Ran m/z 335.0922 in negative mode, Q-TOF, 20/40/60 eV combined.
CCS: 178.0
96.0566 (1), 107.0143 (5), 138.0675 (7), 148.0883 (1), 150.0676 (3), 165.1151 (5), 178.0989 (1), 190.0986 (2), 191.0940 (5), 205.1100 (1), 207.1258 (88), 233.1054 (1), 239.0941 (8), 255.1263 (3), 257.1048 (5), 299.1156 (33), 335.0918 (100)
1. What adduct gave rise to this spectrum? [M-H]-
2. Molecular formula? C15H17ClN4O3
3. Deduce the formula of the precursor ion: C15H16ClN4O3-
4. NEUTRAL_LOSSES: ClH (hydrogen chloride) to 299.1156
5. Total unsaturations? 9
6. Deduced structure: CC(=O)Nc1c[nH]nc1C1CCCN(C(=O)c2ccc(Cl)o2)C1
